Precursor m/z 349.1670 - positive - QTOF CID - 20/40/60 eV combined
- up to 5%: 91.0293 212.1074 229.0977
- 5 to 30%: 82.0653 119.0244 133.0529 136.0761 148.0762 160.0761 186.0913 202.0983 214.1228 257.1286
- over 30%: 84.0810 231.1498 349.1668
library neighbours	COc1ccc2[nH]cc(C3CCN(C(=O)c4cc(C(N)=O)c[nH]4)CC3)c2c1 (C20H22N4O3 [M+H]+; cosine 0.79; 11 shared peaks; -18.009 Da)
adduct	[M+H]+
neutral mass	348.1586
candidate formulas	C20H20N4O2 (+3.2 ppm), C15H26FN2O4P (-4.9 ppm), C13H27ClF2N2O4 (-8.7 ppm), C14H25ClN4O4 (+9.5 ppm); 59 CHNOPSFCl formulas within 10 ppm
formula	C20H20N4O2
precursor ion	C20H21N4O2+
rdbe	13
smiles	COc1ccc2[nH]cc(C3CCN(C(=O)c4cc(C#N)c[nH]4)CC3)c2c1
